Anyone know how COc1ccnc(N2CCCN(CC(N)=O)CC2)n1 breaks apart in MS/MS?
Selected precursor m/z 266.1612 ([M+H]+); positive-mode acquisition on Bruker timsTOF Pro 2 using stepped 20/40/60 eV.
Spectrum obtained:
over 30%	109.0401 [C5H5N2O+], 138.0671 [C6H8N3O+], 166.0985 [C8H12N3O+], 266.1617 [C12H20N5O2+]
5 to 30%	115.0872 [C5H11N2O+], 152.0828 [C7H10N3O+], 154.0982 [C7H12N3O+], 178.0987 [C9H12N3O+], 221.1411 [C11H17N4O+]
up to 5%	82.0290 [C4H4NO+], 113.0715 [C5H9N2O+], 164.0825 [C8H10N3O+]
